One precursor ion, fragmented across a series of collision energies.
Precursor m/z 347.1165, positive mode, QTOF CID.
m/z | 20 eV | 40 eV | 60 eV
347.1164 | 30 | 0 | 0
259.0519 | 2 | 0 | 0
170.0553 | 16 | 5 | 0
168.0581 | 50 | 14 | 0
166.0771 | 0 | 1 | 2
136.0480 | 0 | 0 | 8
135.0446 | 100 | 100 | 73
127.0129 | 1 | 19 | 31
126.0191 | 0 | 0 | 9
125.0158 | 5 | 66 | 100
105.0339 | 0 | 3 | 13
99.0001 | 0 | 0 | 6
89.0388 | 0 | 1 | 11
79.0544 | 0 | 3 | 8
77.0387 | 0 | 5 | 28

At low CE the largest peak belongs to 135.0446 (C8H7O2+); by high CE, 125.0158 (C7H6Cl+) is largest.
- Which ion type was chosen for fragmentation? [M+H]+
- Which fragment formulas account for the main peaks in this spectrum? 168.0581 C9H11ClN+, 135.0446 C8H7O2+, 125.0158 C7H6Cl+, 105.0339 C7H5O+, 89.0388 C7H5+, 77.0387 C6H5+
- What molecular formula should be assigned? C18H19ClN2O3
- Write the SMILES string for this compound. CN(CC(=O)NCc1ccc2c(c1)OCO2)Cc1cccc(Cl)c1
